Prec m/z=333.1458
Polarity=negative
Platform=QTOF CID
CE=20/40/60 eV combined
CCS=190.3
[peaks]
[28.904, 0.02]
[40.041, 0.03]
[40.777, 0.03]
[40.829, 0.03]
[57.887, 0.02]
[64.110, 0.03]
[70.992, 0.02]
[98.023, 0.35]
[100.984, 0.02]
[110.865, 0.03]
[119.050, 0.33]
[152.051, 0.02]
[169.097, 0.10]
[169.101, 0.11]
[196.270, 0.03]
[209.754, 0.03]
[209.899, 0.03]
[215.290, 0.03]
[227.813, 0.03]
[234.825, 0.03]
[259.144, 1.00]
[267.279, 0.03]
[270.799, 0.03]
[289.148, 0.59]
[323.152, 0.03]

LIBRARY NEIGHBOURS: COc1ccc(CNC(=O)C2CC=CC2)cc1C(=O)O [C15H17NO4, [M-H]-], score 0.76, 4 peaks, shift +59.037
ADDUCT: [M-H]-
NEUTRAL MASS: 334.1529
FORMULA: C17H22N2O5
FRAGMENTS: 259.144 C15H19N2O2-, 119.050 C8H7O-, 98.023 C4H4NO2-
RDBE: 8
SMILES: COc1ccc(CNC(=O)C2CC(=O)N(C(C)C)C2)cc1C(=O)O
